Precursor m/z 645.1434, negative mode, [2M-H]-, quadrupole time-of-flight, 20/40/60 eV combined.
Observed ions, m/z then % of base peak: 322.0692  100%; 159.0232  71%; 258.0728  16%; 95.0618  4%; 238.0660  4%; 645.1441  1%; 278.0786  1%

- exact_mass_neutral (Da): 323.0751
- Write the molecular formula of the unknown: C11H15F2N3O4S
- Please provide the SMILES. CCn1cc(S(=O)(=O)N2CCC(C(=O)O)C(F)(F)C2)cn1
